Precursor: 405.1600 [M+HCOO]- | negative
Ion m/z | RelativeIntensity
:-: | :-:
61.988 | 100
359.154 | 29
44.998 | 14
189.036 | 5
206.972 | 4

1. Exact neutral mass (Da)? 360.1620
2. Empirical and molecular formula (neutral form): C18H24N4O2S
3. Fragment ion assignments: 359.154 C18H23N4O2S-, 189.036 C9H7N3S-
4. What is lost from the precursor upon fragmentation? CH2O2 (formic acid from the adduct) to 359.154
5. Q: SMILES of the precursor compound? NC1CCCC(C(=O)Nc2ccc3nc(N4CCOCC4)sc3c2)C1
6. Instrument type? Orbitrap ID-X
7. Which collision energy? merged NCE 15/20/60
